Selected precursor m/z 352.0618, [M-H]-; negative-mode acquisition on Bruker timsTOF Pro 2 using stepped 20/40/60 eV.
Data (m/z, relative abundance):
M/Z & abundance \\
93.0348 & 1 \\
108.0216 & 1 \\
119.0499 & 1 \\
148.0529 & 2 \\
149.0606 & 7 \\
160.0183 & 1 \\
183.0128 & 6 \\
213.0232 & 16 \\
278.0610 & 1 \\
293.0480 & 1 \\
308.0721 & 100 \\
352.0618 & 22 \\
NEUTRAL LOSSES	CO2 (carbon dioxide) to 308.0721
FORMULA	C14H15N3O6S
SMILES	Cn1ncc(NS(=O)(=O)c2ccc3c(c2)OCCCO3)c1C(=O)O
